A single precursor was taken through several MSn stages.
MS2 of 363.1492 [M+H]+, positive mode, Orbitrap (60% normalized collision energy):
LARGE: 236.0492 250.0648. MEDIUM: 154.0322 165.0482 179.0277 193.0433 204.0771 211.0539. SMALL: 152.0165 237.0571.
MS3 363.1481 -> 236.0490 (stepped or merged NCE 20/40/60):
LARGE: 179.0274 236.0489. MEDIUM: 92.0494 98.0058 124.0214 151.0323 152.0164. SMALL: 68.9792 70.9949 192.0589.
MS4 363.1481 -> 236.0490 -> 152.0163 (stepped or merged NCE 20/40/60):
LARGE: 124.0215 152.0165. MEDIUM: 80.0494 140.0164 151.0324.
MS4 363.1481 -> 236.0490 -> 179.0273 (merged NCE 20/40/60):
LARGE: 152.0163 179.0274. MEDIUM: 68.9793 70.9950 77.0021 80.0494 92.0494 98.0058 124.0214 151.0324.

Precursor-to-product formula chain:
C17H23N4O3S+ -(C7H13NO)-> C10H10N3O2S+ -(C2H3NO)-> C8H7N2OS+
{"formula": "C17H22N4O3S", "smiles": "Cc1cnc2c(c1SCC(=O)NC1CCCC1)c(=O)n(C)c(=O)n2C"}
